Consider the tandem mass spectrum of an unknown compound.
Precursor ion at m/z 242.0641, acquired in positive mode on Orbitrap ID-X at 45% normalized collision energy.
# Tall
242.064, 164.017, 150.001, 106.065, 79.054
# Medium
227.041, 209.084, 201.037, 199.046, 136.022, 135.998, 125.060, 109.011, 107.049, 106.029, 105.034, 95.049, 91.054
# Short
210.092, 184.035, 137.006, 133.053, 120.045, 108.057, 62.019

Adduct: [M+H]+
Neutral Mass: 241.0561
Precursor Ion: C14H12NOS+
Fragments: 227.041 C13H9NOS+, 199.046 C12H9NS+, 150.001 C7H4NOS+, 91.054 C7H7+, 79.054 C6H7+
Neutral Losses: CH3 (a methyl radical) to 227.041
Formula: C14H11NOS
Smiles: Cc1ccc(-n2sc3ccccc3c2=O)cc1
Name: PBIT
